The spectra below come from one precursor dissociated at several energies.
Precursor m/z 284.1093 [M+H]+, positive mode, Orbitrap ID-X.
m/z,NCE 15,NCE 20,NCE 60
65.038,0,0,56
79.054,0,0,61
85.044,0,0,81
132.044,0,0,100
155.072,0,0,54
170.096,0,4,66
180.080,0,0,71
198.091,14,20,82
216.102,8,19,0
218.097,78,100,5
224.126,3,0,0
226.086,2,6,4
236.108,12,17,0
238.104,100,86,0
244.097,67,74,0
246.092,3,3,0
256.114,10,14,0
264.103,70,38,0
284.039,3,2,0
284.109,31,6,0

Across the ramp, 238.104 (C13H14F2NO+) is the base peak at the low end and 132.044 (C8H6NO+) at the high end.
Label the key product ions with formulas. 264.103 C14H15FNO3+; 256.114 C13H16F2NO2+; 244.097 C14H14NO3+; 238.104 C13H14F2NO+; 236.108 C13H15FNO2+; 218.097 C13H13FNO+; 216.102 C13H14NO2+; 198.091 C13H12NO+
Which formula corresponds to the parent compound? C14H15F2NO3
Suggested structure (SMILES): CC(F)(F)C1(C(=O)Nc2cccc(CC(=O)O)c2)CC1
